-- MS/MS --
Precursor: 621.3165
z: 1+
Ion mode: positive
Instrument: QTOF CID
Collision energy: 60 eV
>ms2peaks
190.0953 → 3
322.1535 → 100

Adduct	[2M+Na]+
Formula	C17H21N3O2
Precursor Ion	C34H42N6NaO4+
Smiles	Cc1ccccc1CC(=O)NC1CCOC1c1nccn1C
